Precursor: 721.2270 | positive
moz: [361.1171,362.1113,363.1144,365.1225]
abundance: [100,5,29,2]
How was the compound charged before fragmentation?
[2M+H]+
Calculate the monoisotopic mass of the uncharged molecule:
360.1102
MolecularFormula:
C16H17ClN6O2
Instrument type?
Bruker timsTOF Pro 2
Energy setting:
20 eV
CCS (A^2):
288.9
